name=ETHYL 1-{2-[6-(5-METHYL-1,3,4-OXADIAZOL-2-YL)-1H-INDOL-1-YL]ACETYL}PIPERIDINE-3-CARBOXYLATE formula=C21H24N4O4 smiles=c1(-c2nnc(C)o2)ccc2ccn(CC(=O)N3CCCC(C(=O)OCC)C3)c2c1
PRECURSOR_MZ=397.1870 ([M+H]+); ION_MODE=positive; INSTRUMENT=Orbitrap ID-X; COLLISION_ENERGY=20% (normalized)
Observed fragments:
abundant, over 30% | 397.187 [C21H25N4O4+]
less abundant, 5 to 30% | 351.145 [C19H19N4O3+]; 212.082 [C12H10N3O+]
